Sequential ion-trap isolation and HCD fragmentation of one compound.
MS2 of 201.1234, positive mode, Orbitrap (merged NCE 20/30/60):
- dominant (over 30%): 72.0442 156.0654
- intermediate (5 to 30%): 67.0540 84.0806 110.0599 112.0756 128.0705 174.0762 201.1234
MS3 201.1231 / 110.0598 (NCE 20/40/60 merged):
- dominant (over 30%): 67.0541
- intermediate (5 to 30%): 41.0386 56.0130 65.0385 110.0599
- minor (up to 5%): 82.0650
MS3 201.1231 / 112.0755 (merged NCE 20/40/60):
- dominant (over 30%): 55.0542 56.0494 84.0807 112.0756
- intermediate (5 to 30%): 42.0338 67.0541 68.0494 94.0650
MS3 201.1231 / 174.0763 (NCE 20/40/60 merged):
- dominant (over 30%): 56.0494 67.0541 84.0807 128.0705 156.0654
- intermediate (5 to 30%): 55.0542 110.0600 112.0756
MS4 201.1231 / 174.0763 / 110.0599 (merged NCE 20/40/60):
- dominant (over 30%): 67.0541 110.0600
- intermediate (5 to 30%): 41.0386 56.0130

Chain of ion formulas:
C9H17N2O3+, minus C3H9NO2 gives C6H8NO+
C9H17N2O3+, minus C3H7NO2 gives C6H10NO+
So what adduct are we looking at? [M+H]+. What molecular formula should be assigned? C9H16N2O3. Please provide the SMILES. CN(C)C(=O)N1CCC(C(=O)O)CC1.
